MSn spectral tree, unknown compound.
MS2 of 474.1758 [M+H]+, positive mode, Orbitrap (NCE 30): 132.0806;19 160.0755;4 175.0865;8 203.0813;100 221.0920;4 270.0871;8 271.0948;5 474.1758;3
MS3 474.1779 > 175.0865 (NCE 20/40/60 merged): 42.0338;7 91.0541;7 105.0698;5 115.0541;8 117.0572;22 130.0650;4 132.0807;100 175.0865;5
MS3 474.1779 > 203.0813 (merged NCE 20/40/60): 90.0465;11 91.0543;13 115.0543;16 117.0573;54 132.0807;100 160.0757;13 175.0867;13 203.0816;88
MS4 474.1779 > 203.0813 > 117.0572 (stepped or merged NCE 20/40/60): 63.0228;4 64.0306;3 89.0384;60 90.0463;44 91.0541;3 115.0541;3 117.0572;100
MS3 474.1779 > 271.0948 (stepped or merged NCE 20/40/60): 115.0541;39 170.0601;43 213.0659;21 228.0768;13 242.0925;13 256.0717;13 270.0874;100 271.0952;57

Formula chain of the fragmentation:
C25H24N5O5+ -(C15H13N3O4)-> C10H11N2O+
C25H24N5O5+ -(C14H13N3O3)-> C11H11N2O2+ -(C3H4NO2)-> C8H7N+
C25H24N5O5+ -(C11H11N2O2)-> C14H13N3O3+
formula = C25H23N5O5
smiles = Cc1cc(-c2cc(C(=O)NCc3cccc(C4(C)NC(=O)NC4=O)c3)c3c(C)noc3n2)c(C)o1
